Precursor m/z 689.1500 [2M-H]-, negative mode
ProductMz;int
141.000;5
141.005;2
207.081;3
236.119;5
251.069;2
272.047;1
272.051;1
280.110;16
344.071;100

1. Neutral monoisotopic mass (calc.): 345.0783
2. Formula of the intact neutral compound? C16H15N3O4S
3. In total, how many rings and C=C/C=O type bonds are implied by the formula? 11
4. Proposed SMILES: CCn1cc2ccc(NS(=O)(=O)c3ccc(C(=O)O)cc3)cc2n1
5. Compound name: 4-[(2-ethyl-2H-indazol-6-yl)sulfamoyl]benzoic acid
6. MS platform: Bruker timsTOF Pro 2
7. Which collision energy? stepped 20/40/60 eV
8. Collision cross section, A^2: 241.5
